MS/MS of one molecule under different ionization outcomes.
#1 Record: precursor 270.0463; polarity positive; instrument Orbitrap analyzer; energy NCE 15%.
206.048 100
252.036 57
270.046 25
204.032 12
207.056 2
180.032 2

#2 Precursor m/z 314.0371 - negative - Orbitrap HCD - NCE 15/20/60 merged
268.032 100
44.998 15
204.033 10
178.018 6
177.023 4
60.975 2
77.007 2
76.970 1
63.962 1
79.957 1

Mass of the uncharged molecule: 269.0390 from 270.0463 as [M+H]+, 269.0389 from 314.0371 as [M+HCOO]-.
- Formula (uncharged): C11H12ClN3OS
- Major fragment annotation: from the [M+HCOO]- precursor, 268.032 C11H11ClN3OS-, 204.033 C10H7ClN3-, 178.018 C8H5ClN3-, 177.023 C9H6ClN2-
- Assigned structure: c1c(Cl)cnc2nc(NCC[S+](C)[O-])ccc12
